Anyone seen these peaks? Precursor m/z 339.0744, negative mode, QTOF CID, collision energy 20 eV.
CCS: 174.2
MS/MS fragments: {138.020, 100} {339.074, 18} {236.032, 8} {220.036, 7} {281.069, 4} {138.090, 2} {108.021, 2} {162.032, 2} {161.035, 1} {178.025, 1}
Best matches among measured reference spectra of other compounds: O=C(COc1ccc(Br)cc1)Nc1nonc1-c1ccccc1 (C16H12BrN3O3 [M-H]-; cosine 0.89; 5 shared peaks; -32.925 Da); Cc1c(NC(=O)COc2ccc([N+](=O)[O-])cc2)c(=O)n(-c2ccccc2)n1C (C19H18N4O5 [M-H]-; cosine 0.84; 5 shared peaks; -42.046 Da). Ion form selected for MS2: [M-H]-. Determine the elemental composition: C16H12N4O5. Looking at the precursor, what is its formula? C16H11N4O5-. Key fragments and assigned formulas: 138.020 C6H4NO3-. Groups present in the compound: amide; nitro; benzene ring. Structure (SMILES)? O=C(COc1ccc([N+](=O)[O-])cc1)Nc1nonc1-c1ccccc1.
